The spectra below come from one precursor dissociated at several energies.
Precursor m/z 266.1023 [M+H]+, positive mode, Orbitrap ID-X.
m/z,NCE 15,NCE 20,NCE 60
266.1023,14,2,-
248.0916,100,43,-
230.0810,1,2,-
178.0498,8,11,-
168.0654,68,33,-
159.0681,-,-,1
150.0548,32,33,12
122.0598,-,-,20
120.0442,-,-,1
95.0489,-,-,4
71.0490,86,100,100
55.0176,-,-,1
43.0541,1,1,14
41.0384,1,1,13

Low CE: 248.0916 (C13H14NO4+) most intense. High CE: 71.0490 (C4H7O+) most intense.
Assign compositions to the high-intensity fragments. 248.0916 C13H14NO4+, 178.0498 C9H8NO3+, 168.0654 C8H10NO3+, 150.0548 C8H8NO2+, 122.0598 C7H8NO+, 71.0490 C4H7O+, 43.0541 C3H7+, 41.0384 C3H5+
What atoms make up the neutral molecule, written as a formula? C13H15NO5
Proposed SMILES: COc1ccc(NC(=O)C2CCCO2)c(C(=O)O)c1
Library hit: 5-methoxy-2-[(2S)-oxolane-2-amido]benzoic acid
